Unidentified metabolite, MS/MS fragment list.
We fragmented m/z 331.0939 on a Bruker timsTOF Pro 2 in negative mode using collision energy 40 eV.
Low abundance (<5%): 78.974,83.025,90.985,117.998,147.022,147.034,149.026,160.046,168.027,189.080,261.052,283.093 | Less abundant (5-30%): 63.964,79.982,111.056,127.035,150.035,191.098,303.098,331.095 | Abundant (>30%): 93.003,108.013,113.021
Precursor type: [M-H]-
Suggest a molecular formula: C14H18F2N2O3S
Can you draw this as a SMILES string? CCS(=O)(=O)NC1CCCN(Cc2ccc(F)cc2F)C1=O
